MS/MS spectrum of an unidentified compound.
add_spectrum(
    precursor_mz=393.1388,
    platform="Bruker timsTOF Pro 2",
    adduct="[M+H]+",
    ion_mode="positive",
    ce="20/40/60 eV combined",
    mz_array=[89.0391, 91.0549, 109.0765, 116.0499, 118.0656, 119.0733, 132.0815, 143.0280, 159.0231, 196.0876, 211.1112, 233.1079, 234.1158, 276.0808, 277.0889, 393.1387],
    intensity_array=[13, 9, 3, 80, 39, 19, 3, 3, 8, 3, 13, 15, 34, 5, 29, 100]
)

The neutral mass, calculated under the [M+H]+ assumption, is 393.1388 - 1.0073 = 392.1315 Da.
152 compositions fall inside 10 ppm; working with C21H20N4O2S (+2.1 ppm; RDBE 14).
Main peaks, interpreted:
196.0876 C12H10N3+, loss of C9H11NO2S
119.0733 C8H9N+, loss of C13H12N3O2S
118.0656 C8H8N+, loss of C13H13N3O2S
116.0499 C8H6N+, loss of C13H15N3O2S
91.0549 C7H7+, loss of C14H14N4O2S; benzyl/tropylium
89.0391 C7H5+, loss of C14H16N4O2S
Each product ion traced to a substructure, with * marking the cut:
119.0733 *N1CCc2ccccc21
118.0656 *N1CCc2ccccc21
116.0499 *Cc1ccc(C#N)cc1
The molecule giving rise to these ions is Cc1nn(Cc2ccc(C#N)cc2)c(C)c1S(=O)(=O)N1CCc2ccccc21 (C21H20N4O2S).
